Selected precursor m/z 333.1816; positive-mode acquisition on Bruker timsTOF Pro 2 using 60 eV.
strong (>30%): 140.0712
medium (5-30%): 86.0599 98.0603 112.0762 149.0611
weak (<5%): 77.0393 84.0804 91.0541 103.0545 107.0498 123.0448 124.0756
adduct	[M+H]+
precursor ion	C18H25N2O4+
formula	C18H24N2O4
smiles	CC1(C)Cc2cccc(OCCNC(=O)C3CCC(=O)NC3)c2O1
